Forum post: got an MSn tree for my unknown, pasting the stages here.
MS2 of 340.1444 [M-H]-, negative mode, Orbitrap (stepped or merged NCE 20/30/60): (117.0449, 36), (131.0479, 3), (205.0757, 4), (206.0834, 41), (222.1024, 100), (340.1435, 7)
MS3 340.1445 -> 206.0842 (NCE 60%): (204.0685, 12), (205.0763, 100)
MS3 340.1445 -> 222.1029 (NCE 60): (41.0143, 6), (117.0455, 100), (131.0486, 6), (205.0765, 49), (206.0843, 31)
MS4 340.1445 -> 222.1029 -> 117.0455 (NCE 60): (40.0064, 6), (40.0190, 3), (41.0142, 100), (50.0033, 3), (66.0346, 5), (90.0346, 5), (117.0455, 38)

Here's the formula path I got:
C22H18N3O- -(C8H8NO)-> C14H10N2-
C22H18N3O- -(C8H6O)-> C14H12N3- -(C7H7N)-> C7H5N2-
1. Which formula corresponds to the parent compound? C22H19N3O
2. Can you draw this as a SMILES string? O=C(Cc1ccccc1)NC(c1ccccc1)c1nc2ccccc2[nH]1
3. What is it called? N-[1H-benzimidazol-2-yl(phenyl)methyl]-2-phenylacetamide
